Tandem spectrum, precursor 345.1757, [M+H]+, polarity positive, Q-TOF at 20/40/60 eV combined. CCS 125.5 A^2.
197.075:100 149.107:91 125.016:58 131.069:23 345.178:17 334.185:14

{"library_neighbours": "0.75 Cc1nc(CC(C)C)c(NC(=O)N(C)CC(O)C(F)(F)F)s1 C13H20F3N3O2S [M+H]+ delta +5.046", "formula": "C18H24N4OS", "smiles": "Cc1nc(CC(C)C)c(NC(=O)N2CCCC2c2ccncc2)s1"}
